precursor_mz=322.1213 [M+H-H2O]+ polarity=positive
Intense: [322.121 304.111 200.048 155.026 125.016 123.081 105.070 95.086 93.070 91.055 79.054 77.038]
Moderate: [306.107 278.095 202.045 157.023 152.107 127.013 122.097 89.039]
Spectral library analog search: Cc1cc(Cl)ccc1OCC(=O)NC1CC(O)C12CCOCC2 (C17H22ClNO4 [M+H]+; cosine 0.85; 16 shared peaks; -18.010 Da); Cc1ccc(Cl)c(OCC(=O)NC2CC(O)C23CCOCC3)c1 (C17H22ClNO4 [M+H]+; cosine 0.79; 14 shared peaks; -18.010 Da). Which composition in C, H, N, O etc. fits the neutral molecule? C17H22ClNO4. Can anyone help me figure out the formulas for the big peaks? 155.026 C8H8ClO+, 125.016 C7H6Cl+, 105.070 C8H9+, 93.070 C7H9+, 77.038 C6H5+. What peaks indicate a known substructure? 125.016 = chlorobenzyl; 77.038 = phenyl. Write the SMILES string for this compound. Cc1cc(Cl)ccc1OCC(=O)NCC1CC2CC1C(O)C2O. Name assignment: rac-2-(4-chloro-2-methylphenoxy)-N-{[(1R,2S,4R,5S,6R)-5,6-dihydroxybicyclo[2.2.1]heptan-2-yl]methyl}acetamide. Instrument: Bruker timsTOF Pro 2. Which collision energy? 20/40/60 eV combined. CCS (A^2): 179.3.
